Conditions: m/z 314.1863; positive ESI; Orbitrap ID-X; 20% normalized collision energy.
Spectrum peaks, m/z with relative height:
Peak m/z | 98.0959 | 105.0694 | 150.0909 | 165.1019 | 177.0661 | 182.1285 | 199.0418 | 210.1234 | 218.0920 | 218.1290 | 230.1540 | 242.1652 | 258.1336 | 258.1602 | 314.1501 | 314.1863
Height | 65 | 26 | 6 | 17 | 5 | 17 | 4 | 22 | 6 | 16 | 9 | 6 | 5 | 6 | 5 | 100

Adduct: [M+H]+
Neutral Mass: 313.1790
Precursor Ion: C18H24N3O2+
Fragments: 258.1602 C15H20N3O+; 242.1652 C15H20N3+; 218.1290 C12H16N3O+; 218.0920 C11H12N3O2+; 98.0959 C6H12N+
Formula: C18H23N3O2
Rdbe: 9
Groups: ester; aniline nitrogen; benzene ring; pyrimidine
Smiles: CCOC(=O)c1nc(NC2CCCCCC2)c2ccccc2n1
